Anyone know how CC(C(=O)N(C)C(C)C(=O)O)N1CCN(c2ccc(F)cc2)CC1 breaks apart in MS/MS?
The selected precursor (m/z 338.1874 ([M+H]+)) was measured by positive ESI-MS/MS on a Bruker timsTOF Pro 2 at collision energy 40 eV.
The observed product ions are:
84.0808 : 48 / 122.0405 : 12 / 138.0724 : 4 / 150.0719 : 56 / 164.0875 : 3 / 178.0908 : 22
192.1066 : 5 / 207.1301 : 100
CCS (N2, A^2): 181.7
